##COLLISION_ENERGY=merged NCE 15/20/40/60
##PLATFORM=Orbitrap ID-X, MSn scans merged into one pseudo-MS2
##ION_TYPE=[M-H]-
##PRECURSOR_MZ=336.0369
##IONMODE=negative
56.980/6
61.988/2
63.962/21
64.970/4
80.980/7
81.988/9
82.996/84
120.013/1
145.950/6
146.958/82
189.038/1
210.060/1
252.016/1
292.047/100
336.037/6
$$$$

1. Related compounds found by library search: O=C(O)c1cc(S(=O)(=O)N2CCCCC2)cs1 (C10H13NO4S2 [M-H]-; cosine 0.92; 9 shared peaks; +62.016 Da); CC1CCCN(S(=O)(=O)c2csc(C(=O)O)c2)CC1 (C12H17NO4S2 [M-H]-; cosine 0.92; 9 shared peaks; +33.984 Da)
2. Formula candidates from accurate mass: C12H11ClF3N3O3 (+0.2 ppm), C15H15NO4S2 (-0.2 ppm), C18H12ClN3S (+0.4 ppm), C11H11F3N3O4P (+0.7 ppm); 49 CHNOPSFCl formulas within 5 ppm
3. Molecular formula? C15H15NO4S2
4. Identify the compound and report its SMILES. c1ccc(CN(C2CC2)S(=O)(=O)c2csc(C(=O)O)c2)cc1
